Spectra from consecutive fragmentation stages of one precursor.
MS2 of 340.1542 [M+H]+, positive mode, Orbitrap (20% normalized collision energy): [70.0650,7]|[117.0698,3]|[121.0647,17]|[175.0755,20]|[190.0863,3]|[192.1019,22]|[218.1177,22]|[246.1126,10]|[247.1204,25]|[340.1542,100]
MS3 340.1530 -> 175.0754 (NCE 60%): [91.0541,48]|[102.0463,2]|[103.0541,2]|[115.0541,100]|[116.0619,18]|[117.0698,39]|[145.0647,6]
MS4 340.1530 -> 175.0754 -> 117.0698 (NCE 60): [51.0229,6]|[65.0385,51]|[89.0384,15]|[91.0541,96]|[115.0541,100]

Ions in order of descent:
C20H22NO4+ -(C9H11NO2)-> C11H11O2+ -(C2H2O2)-> C9H9+
formula: C20H21NO4
smiles: CC(Oc1ccccc1)C(=O)N1CCC(c2ccc3c(c2)OCO3)C1
